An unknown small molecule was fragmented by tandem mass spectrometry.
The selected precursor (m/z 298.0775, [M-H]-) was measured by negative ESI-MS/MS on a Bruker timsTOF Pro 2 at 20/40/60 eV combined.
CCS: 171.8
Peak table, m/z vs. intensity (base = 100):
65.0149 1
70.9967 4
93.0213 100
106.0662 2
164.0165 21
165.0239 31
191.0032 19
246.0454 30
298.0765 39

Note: [M-H]- assumed; M = 298.0775 + 1.0073 = 299.0848 Da.
Taking C14H13N5OS from the 40 candidates at 10 ppm (+2.3 ppm error, RDBE 11).
So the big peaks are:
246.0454 C10H8N5OS-, loss of C4H4
191.0032 C7H3N4OS-, loss of C7H9N
165.0239 C6H5N4S-, loss of C8H7NO
164.0165 C8H6NOS-, loss of C6H6N4
Which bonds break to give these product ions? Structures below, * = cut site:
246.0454 *N(CC#C)C(=O)Cc1csc(-c2nnc[nH]2)n1
191.0032 *C(=O)Cc1csc(-c2nnc[nH]2)n1
165.0239 *Cc1csc(-c2nnc[nH]2)n1
Output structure C#CCN(CC#CC)C(=O)Cc1csc(-c2nnc[nH]2)n1, formula C14H13N5OS.
